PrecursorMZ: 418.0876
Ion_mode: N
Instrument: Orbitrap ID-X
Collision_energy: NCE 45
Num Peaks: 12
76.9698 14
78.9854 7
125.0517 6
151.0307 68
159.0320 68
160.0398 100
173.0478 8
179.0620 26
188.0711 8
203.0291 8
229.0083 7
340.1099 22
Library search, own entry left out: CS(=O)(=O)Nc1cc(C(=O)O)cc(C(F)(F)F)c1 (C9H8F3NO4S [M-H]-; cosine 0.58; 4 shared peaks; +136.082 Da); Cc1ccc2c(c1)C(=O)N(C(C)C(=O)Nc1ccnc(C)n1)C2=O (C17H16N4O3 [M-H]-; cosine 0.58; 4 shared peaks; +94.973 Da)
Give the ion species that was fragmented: [M-H]-
Monoisotopic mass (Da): 419.0951
Which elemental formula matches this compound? C19H18FN3O5S
Substructure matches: amide; imide; aniline nitrogen; sulfonamide; benzene ring; aryl fluoride
Which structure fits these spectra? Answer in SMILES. c1(C)ccc2c(c1)C(=O)N(C(C)C(=O)Nc1ccc(F)c(NS(C)(=O)=O)c1)C2=O
